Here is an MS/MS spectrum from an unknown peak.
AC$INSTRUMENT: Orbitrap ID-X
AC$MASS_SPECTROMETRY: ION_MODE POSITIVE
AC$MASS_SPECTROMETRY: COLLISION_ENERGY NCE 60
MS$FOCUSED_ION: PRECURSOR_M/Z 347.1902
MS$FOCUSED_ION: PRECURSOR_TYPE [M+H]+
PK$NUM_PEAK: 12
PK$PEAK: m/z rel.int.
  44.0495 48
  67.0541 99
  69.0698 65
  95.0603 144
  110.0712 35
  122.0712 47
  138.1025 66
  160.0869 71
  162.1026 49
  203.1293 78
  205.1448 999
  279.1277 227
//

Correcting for [M+H]+, the parent compound comes out at 347.1902 - 1.0073 = 346.1829 Da.
21 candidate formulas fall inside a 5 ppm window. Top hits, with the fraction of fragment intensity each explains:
C10H28ClFN8S -0.3 ppm, 69%
C18H26N4OS +0.6 ppm, 100%
C15H27FN4O2S -2.7 ppm, 80%
C13H21F3N8 -3.5 ppm, 100%
C15H24F2N4O3 +3.7 ppm, 92%
Candidates C18H26N4OS and C13H21F3N8 share identical fragment coverage; final call C18H26N4OS (+0.6 ppm, RDBE 8).
What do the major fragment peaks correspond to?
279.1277 C13H19N4OS+, loss of C5H8
205.1448 C11H17N4+, loss of C7H10OS
203.1293 C11H15N4+, loss of C7H12OS
95.0603 C5H7N2+, loss of C13H20N2OS
67.0541 C5H7+, loss of C13H20N4OS
Matched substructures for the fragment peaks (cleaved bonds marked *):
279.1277 *SCC(=O)N1CC2CN(c3ccc(C)nn3)CC2C1
205.1448 *N1CC2CN(c3ccc(C)nn3)CC2C1
203.1293 *N1CC2CN(c3ccc(C)nn3)CC2C1
95.0603 *c1ccc(C)nn1
Assigned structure C1(SCC(=O)N2CC3CN(c4ccc(C)nn4)CC3C2)CCCC1; molecular formula C18H26N4OS.
